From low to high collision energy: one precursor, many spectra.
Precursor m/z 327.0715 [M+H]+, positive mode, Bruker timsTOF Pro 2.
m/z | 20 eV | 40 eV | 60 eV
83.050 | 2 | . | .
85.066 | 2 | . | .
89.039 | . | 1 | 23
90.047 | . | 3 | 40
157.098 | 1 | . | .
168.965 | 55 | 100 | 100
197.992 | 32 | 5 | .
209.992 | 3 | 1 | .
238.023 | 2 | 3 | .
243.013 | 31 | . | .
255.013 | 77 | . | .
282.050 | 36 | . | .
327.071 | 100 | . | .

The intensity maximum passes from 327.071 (C14H20BrN2O2+) at low energy to 168.965 (C7H6Br+) at high energy.
formula: C14H19BrN2O2
smiles: NC(=O)CN(Cc1cccc(Br)c1)C1CCOCC1
